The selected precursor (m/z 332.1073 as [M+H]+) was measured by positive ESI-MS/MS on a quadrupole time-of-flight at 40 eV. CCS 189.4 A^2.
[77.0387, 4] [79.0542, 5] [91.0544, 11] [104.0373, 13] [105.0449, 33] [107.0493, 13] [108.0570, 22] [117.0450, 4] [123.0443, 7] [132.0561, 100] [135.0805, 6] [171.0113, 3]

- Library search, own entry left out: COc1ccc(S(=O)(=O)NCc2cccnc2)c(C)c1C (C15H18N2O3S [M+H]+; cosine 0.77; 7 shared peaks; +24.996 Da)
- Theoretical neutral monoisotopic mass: 331.0991
- Possible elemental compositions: C16H15ClFN5 (+0.1 ppm), C13H24ClF2NS2 (-2.0 ppm), C16H17N3O3S (+2.9 ppm), C11H15F2N7OS (-8.0 ppm); 66 CHNOPSFCl formulas within 10 ppm
- What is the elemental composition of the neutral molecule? C16H17N3O3S
- Which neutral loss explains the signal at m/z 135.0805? C7H7N3O2S
- Hallmark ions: 77.0387 = phenyl
- Structure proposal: CCOc1ccc(S(=O)(=O)NCc2cncc(C#N)c2)cc1C
